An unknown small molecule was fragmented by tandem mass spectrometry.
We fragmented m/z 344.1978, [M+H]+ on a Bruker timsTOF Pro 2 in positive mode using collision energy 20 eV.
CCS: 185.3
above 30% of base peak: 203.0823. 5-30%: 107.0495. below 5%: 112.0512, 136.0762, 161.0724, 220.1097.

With [M+H]+ as the ion type, we get M = 344.1978 - 1.0073 = 343.1905.
Note: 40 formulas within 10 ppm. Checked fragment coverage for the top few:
C16H26FN3O4 -0.6 ppm, 100%
C12H25N9OS +0.7 ppm, 100%
C17H30NO4P -2.1 ppm, 100%
C19H25N3O3 +2.7 ppm, 100%
Parsimony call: C19H25N3O3 (+2.7 ppm, RDBE 9) beats C16H26FN3O4, which covers the fragments equally but needs more heteroatom kinds.
Consistent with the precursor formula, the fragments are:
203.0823 C11H11N2O2+, loss of C8H15NO
136.0762 C8H10NO+, loss of C11H16N2O2
112.0512 C4H6N3O+, loss of C15H20O2
107.0495 C7H7O+, loss of C12H19N3O2
Annotation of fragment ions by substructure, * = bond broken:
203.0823 *C(c1noc(C)n1)c1ccccc1OC
136.0762 *NC(*)c1ccccc1OC
112.0512 *NC(*)c1noc(C)n1
107.0495 *c1ccccc1OC
Top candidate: 3-cyclopentyl-N-[(2-methoxyphenyl)(5-methyl-1,2,4-oxadiazol-3-yl)methyl]propanamide, C19H25N3O3, SMILES COc1ccccc1C(NC(=O)CCC1CCCC1)c1noc(C)n1
